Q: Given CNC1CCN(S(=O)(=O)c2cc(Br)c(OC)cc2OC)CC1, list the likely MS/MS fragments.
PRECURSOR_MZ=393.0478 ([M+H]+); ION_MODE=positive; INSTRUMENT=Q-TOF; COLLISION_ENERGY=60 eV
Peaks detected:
77.0388 [20][C6H5+] 78.0468 [100] 108.0573 [57][C7H8O+] 109.0291 [16] 121.0285 [19] 124.0514 [36] 154.9497 [65][C6H4Br+] 169.9357 [38][C6H3BrO+] 184.9237 [17] 184.9597 [28][C7H6BrO+] 199.9470 [19][C7H5BrO2+]
